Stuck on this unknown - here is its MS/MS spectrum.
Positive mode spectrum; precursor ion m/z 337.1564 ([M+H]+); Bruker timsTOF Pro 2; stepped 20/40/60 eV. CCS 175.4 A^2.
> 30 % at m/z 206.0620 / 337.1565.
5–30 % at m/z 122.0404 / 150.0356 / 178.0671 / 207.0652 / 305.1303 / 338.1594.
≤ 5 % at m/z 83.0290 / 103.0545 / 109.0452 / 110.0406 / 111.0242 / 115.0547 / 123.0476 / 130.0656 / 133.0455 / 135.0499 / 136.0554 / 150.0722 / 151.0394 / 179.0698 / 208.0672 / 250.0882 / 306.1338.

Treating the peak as [M+H]+ leaves a neutral of 337.1564 - 1.0073 = 336.1491 Da.
Against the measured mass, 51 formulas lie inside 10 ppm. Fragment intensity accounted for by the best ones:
C10H21FN8O2S -0.3 ppm, 65%
C8H23F2N6O4P +1.4 ppm, 75%
C17H21FN2O4 +1.7 ppm, 90%
Scoring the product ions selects C17H21FN2O4 (mass error +1.7 ppm, RDBE 8).
Peak-by-peak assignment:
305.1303 C16H18FN2O3+, loss of methanol (CH4O)
206.0620 C11H9FNO2+, loss of C6H13NO2
178.0671 C10H9FNO+, loss of C7H13NO3
150.0356 C8H5FNO+, loss of C9H17NO3
122.0404 C7H5FN+, loss of C10H17NO4
Pretty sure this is COCC1CN(C(=O)c2cc(N3CCCC3=O)ccc2F)CCO1 - formula checks out as C17H21FN2O4.
No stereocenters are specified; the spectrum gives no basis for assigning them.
